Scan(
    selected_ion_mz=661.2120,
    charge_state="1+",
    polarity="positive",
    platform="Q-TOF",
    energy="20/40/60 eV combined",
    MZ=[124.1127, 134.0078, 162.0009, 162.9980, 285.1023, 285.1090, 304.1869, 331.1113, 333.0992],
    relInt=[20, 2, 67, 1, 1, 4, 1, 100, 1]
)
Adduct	[2M+H]+
Formula	C17H18N2O3S
Groups	carboxylic acid, amide, benzene ring, pyrrolidine, thiazole
Smiles	O=C(O)C1CC2CCCCC2N1C(=O)c1ccc2ncsc2c1
